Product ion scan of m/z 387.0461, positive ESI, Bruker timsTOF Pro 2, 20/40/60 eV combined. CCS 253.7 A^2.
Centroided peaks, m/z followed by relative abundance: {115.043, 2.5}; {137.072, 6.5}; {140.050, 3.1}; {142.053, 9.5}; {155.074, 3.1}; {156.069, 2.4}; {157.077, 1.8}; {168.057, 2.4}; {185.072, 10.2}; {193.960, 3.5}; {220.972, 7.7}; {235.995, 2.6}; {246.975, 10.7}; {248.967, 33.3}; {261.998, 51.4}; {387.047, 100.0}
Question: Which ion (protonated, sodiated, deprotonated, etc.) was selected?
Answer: [M+H]+
Question: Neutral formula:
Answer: C17H15BrN4O2
Question: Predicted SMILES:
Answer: COc1ccc(N(C)C(=O)c2ccc(-n3cc(Br)cn3)cc2)cn1
